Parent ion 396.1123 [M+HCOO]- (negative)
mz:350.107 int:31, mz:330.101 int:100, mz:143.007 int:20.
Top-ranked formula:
C17H19ClFN3O2
Calculate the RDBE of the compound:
9
Key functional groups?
amide, benzene ring, pyrazole, aryl fluoride, aryl chloride
Proposed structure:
Cc1nn(C)cc1C1OCCC1NC(=O)Cc1cccc(Cl)c1F
Any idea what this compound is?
2-(3-chloro-2-fluorophenyl)-N-[(2R,3S)-2-(1,3-dimethyl-1H-pyrazol-4-yl)oxolan-3-yl]acetamide
MS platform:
Bruker timsTOF Pro 2
CE:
20 eV
CCS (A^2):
189.3
